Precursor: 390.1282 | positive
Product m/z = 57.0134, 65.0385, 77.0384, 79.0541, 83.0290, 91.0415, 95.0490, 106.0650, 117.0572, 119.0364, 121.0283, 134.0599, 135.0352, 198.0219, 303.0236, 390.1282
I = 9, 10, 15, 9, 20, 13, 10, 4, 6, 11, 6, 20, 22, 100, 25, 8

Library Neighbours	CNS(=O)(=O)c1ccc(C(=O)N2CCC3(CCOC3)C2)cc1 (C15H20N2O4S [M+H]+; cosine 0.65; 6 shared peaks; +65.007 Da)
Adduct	[M+H]+
Candidate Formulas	C19H20FN3O3S (0.0 ppm), C30H15N (+1.2 ppm), C8H20ClF4N7O4 (+2.0 ppm); 66 CHNOPSFCl formulas within 5 ppm
Formula	C19H20FN3O3S
Precursor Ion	C19H21FN3O3S+
Diagnostic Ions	77.0384 = phenyl
Groups	sulfonamide, benzene ring, aryl fluoride
Name	N-BUTYL-2-[3-(4-FLUOROPHENYL)-1,2,4-OXADIAZOL-5-YL]-N-METHYLBENZENE-1-SULFONAMIDE
Smiles	CCCCN(C)S(=O)(=O)c1ccccc1-c1nc(-c2ccc(F)cc2)no1
Instrument	Orbitrap ID-X, MSn scans merged into one pseudo-MS2
Collision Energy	stepped or merged NCE 20/30/40/60
